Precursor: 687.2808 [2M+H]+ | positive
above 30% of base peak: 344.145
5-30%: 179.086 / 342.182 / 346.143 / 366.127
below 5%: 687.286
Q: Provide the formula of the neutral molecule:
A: C15H22FN3O3S
Q: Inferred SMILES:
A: CS(=O)(=O)N1CCCC(NC(=O)NCCc2ccc(F)cc2)C1
Q: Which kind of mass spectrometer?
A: Bruker timsTOF Pro 2
Q: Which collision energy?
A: 20 eV
Q: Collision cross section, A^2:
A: 247.0
